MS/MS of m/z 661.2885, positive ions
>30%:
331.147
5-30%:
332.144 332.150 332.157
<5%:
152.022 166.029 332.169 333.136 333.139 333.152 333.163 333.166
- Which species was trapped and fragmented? [2M+H]+
- Monoisotopic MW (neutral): 330.1402
- Which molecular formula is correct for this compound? C18H22N2O2S
- Number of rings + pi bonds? 9
- List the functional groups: amide, pyridine, thiophene
- What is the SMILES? C12CCC(C1)CC2C(C)NC(=O)Cn1ccc(=O)c2sccc21
- Instrument: Bruker timsTOF Pro 2
- Energy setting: 20/40/60 eV combined
- CCS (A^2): 281.6
